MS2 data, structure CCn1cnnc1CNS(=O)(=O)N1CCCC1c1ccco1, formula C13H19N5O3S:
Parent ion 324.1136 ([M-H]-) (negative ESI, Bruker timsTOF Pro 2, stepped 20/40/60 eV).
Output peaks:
Product m/z = 324.1143 189.0455 97.0527 171.0346 64.9711 63.9634 158.9984 77.9664
Intensity = 1.00 0.91 0.35 0.20 0.08 0.07 0.06 0.03
CCS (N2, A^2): 174.8
